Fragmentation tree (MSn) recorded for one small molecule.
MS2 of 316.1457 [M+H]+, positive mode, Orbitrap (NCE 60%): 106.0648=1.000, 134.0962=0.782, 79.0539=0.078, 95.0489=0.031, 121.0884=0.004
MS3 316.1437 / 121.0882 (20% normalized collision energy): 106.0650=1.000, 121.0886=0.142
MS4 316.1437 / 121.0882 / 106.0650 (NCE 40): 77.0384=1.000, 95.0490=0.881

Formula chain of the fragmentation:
C17H19FN3O2+, minus C9H8FN2O2 gives C8H11N+, minus CH3 gives C7H8N+
Formula	C17H18FN3O2
Name	5-{2-[ethyl(phenyl)amino]acetamido}-2-fluorobenzamide
Smiles	CCN(CC(=O)Nc1ccc(F)c(C(N)=O)c1)c1ccccc1
